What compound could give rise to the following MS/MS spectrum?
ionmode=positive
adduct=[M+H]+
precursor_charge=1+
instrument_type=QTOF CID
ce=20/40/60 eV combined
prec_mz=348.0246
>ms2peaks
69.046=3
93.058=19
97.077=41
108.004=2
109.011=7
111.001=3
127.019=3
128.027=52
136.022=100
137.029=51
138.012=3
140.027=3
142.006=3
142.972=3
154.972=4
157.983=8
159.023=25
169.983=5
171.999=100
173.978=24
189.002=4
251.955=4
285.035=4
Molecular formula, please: C12H14ClN3O3S2. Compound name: N-(3-chloro-2-methanesulfinylphenyl)-1-ethyl-1H-pyrazole-4-sulfonamide. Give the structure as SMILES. N(c1cccc(Cl)c1S(C)=O)S(=O)(=O)c1cnn(CC)c1.
